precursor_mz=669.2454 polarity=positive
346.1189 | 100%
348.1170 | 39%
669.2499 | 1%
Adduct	[2M+Na]+
Formula	C17H22ClNO3
Precursor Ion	C34H44Cl2N2NaO6+
Instrument	Bruker timsTOF Pro 2
Collision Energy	20 eV
Ccs	281.1
